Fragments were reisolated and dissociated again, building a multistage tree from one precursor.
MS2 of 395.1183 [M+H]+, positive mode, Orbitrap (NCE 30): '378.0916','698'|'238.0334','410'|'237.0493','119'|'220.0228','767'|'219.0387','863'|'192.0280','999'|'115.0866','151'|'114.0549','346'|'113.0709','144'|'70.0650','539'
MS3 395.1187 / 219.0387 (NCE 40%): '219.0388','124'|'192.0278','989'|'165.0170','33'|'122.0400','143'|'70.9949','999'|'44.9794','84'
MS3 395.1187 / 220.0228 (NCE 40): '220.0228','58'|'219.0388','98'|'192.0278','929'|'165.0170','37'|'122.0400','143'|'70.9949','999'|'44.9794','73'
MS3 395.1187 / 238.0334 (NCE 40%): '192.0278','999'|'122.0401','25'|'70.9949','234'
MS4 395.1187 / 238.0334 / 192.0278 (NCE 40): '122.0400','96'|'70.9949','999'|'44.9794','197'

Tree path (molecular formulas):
C17H20FN4O4S+, minus C6H12N2O4 gives C11H8FN2S+
C17H20FN4O4S+, minus C6H13N3O3 gives C11H7FNOS+
FORMULA	C17H19FN4O4S
SMILES	NC(=O)NCCCC(NC(=O)Cc1csc(-c2ccccc2F)n1)C(=O)O
